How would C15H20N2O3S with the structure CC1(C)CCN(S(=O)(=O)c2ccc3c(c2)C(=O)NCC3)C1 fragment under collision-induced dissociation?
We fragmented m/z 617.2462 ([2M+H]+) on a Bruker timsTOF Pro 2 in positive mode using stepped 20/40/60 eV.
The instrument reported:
98.097:9 146.060:5 210.022:6 239.049:6 309.127:100
